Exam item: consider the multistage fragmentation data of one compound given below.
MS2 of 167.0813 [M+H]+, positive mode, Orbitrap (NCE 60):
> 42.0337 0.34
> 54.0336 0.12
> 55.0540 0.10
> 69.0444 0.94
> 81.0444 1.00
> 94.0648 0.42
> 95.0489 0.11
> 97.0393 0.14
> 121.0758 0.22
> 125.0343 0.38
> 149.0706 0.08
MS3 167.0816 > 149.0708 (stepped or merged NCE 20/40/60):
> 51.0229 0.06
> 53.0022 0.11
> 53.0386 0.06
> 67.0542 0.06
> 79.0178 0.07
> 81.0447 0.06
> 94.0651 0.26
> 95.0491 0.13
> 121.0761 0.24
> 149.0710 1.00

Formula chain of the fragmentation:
C8H11N2O2+ -(H2O)-> C8H9N2O+
formula: C8H10N2O2
smiles: O=C(O)c1cnn2c1CCCC2
